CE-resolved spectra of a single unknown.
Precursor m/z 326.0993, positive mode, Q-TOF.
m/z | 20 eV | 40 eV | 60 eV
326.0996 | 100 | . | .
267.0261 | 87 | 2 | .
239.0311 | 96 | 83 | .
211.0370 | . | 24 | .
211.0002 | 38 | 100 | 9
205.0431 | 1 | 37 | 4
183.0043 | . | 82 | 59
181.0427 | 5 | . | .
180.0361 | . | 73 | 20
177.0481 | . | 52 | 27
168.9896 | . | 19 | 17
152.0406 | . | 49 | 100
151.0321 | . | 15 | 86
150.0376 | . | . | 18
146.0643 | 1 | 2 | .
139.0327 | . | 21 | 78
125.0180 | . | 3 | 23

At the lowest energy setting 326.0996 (C14H20N3O2S2+) is the base peak; at the highest, 152.0406 (C7H8N2S+) is.
Adduct: [M+H]+
Fragments: 267.0261 C11H11N2O2S2+, 239.0311 C10H11N2OS2+, 211.0370 C9H11N2S2+, 211.0002 C8H7N2OS2+, 183.0043 C7H7N2S2+, 180.0361 C8H8N2OS+, 168.9896 C6H5N2S2+, 152.0406 C7H8N2S+
Formula: C14H19N3O2S2
Smiles: S(Cc1cc(=O)n2c(C)csc2n1)C(C)C(=O)NCCC
